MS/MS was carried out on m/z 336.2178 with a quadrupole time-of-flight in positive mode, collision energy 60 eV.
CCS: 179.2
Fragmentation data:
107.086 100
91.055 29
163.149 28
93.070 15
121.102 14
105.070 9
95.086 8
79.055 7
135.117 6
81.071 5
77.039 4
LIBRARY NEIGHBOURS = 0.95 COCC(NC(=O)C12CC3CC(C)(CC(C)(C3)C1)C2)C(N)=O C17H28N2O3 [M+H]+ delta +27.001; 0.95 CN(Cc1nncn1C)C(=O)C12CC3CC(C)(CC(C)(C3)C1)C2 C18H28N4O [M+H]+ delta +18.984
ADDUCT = [M+H]+
FORMULA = C19H29NO4
PRECURSOR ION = C19H30NO4+
RDBE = 6
GROUPS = carboxylic acid, amide, alcohol, piperidine
NAME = 1-(3,5-dimethyladamantane-1-carbonyl)-4-hydroxypiperidine-4-carboxylic acid
SMILES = CC12CC3CC(C)(C1)CC(C(=O)N1CCC(O)(C(=O)O)CC1)(C3)C2
